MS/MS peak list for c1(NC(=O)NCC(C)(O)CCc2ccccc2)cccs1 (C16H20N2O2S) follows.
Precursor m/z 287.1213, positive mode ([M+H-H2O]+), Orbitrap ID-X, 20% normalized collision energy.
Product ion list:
m/z 287.121   248 [C16H19N2OS+], 220.034   41, 162.127   153 [C11H16N+], 155.027   52 [C6H7N2OS+], 145.101   999 [C11H13+], 143.027   330 [C5H7N2OS+], 100.021   895 [C4H6NS+], 91.054   21 [C7H7+], 69.069   26 [C5H9+]
